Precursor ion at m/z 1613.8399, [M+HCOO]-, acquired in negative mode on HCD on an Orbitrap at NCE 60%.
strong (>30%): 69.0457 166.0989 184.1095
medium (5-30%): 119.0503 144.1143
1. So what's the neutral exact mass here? 1568.8423
2. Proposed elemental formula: C80H113ClN18O13
3. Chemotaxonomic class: Organic Polymers / Polypeptides
4. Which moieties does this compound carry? amide, phenol, alcohol, guanidine, benzene ring, pyridine, pyrrolidine
5. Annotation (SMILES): CCNC(=NCCCCC(NC(=O)C(Cc1ccc(O)cc1)NC(=O)C(CO)NC(=O)C(Cc1cccnc1)NC(=O)C(Cc1ccc(Cl)cc1)NC(=O)C(Cc1ccc2ccccc2c1)NC(C)=O)C(=O)NC(CC(C)C)C(=O)NC(CCCCN=C(NCC)NCC)C(=O)N1CCCC1C(=O)NC(C)C(N)=O)NCC
6. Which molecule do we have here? Ganirelix
